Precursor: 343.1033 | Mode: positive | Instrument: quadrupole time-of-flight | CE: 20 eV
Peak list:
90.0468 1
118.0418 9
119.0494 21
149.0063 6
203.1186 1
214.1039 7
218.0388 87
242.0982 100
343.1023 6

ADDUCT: [M+H]+
FORMULA: C17H15FN4OS
GROUPS: amide, thioether, benzene ring, aryl fluoride
SMILES: Cc1ccc(NC(=O)c2ccc(CSc3nnc[nH]3)cc2)c(F)c1
